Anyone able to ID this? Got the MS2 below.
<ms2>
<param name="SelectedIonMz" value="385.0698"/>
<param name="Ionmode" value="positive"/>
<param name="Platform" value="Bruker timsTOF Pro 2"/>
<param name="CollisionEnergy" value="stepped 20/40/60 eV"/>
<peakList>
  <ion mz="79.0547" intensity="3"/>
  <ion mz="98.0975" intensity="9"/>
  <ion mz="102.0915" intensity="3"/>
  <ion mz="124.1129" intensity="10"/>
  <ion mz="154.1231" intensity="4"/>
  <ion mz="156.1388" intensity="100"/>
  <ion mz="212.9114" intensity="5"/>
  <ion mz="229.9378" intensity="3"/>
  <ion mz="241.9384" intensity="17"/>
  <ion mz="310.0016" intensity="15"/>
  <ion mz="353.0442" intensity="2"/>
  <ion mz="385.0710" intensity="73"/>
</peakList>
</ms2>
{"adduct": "[M+H]+", "formula": "C15H21BrN4OS", "name": "6-bromo-N-{[1-(2-methoxyethyl)piperidin-4-yl]methyl}thieno[3,2-d]pyrimidin-4-amine", "smiles": "COCCN1CCC(CNc2ncnc3cc(Br)sc23)CC1"}
